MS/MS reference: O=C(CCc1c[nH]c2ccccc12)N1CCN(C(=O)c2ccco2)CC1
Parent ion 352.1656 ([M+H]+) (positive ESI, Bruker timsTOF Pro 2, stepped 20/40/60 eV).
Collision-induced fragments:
77.0387: 0.02 = C6H5+
95.0129: 0.32 = C5H3O2+
103.0545: 0.04
130.0657: 1.00 = C9H8N+
138.0556: 0.20 = C7H8NO2+
164.0712: 0.04 = C9H10NO2+
172.0762: 0.07 = C11H10NO+
181.0979: 0.71 = C9H13N2O2+
352.1661: 0.12 = C20H22N3O3+
